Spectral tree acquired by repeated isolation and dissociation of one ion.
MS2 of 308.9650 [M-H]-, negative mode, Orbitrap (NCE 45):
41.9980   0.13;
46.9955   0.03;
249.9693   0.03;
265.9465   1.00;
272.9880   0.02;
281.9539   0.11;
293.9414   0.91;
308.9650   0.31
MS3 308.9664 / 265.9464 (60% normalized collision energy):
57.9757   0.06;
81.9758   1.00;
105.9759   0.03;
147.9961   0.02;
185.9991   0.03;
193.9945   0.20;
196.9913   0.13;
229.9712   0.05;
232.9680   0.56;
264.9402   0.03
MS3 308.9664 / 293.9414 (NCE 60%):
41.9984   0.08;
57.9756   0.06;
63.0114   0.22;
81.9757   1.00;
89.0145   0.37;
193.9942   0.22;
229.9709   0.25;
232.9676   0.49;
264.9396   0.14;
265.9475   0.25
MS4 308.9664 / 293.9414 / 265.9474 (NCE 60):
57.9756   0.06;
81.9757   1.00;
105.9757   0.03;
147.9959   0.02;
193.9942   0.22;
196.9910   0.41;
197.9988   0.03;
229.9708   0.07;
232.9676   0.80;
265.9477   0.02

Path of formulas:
C13H7Cl2N2OS-, minus C2H3O gives C11H4Cl2N2S-
C13H7Cl2N2OS-, minus CH3 gives C12H4Cl2N2OS-, minus CO gives C11H4Cl2N2S-
1. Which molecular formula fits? C13H8Cl2N2OS
2. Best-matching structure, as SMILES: CSc1cc(-c2ccc(Cl)cc2Cl)[nH]c(=O)c1C#N
